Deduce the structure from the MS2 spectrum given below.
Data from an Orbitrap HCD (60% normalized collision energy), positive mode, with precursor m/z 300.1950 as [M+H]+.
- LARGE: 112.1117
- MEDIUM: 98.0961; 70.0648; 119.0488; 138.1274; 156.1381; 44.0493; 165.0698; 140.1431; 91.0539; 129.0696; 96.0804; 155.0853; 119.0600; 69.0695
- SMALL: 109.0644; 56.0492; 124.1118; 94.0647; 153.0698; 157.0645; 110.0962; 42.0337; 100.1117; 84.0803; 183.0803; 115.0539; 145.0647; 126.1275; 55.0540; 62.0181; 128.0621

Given [M+H]+, one obtains M = 300.1950 - 1.0073 = 299.1877 Da.
The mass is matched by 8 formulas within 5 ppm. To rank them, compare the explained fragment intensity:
C19H25NO2 -2.7 ppm, 94%
C12H22FN7O +2.5 ppm, 89%
C12H25N7S -5.0 ppm, 76%
Selected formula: C19H25NO2 (error -2.7 ppm, RDBE 8).
Fragment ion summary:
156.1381 C9H18NO+, loss of C10H8O
138.1274 C9H16N+, loss of C10H10O2
112.1117 C7H14N+, loss of C12H12O2
98.0961 C6H12N+, loss of C13H14O2
70.0648 C4H8N+, loss of C15H18O2
Cleavage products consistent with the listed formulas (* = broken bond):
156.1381 *CC(O)CN1CCC(C)CC1
138.1274 *CC(*)CN1CCC(C)CC1
112.1117 *CN1CCC(C)CC1
98.0961 *N1CCC(C)CC1
Our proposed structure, CC1CCN(CC(O)COc2ccc3ccccc3c2)CC1, matches the formula C19H25NO2.
